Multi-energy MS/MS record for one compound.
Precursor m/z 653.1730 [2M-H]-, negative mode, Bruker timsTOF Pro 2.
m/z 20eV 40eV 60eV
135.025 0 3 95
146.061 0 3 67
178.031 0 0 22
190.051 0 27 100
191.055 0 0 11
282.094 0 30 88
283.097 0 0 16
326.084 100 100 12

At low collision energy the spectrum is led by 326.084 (C18H13FNO4-); at high energy, 190.051 (C10H8NO3-) takes over.
1. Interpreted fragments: 326.084 C18H13FNO4-, 190.051 C10H8NO3-, 178.031 C9H5FNO2-, 146.061 C9H8NO-, 135.025 C8H4FO-
2. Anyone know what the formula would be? C18H14FNO4
3. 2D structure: Cc1cc(C)c(C(=O)O)cc1NC(=O)c1cc2cccc(F)c2o1
